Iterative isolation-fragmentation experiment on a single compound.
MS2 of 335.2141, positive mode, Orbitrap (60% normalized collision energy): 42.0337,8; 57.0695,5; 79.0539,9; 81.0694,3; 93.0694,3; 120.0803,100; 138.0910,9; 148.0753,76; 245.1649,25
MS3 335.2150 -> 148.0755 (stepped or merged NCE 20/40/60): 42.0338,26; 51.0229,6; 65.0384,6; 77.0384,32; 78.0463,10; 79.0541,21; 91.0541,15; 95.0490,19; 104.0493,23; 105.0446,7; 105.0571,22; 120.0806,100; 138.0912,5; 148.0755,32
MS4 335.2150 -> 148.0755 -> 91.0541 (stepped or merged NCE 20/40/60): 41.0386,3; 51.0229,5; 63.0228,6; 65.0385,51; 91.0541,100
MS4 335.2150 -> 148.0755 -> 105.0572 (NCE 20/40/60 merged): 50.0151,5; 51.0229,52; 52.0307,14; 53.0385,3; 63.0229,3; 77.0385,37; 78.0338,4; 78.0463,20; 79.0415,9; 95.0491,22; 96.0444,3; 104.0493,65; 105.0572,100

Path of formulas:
C19H31N2OS+ -(C10H21NS)-> C9H10NO+ -(C2H3NO)-> C7H7+
C19H31N2OS+ -(C10H21NS)-> C9H10NO+ -(C2H3O)-> C7H7N+
ADDUCT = [M+H]+
FORMULA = C19H30N2OS
SMILES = CN(C)c1cccc(C(=O)N2CCCCC2CSC(C)(C)C)c1
